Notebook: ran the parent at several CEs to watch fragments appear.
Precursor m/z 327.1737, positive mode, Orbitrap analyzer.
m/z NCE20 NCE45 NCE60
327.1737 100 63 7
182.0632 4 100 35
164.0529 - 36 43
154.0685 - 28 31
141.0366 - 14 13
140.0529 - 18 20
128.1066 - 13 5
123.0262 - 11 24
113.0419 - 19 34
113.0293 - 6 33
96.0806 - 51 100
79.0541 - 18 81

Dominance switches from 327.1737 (C16H27N2O3S+) to 96.0806 (C6H10N+) across the collision energy range.
- What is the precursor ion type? [M+H]+
- MS2 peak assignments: 182.0632 C9H12NOS+, 164.0529 C9H10NS+, 154.0685 C8H12NS+, 140.0529 C7H10NS+, 128.1066 C7H14NO+, 123.0262 C7H7S+, 113.0293 C5H7NS+, 96.0806 C6H10N+
- Molecular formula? C16H26N2O3S
- Structure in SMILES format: COCC1(O)CCN(C(=O)c2sc(C)nc2CC(C)C)CC1
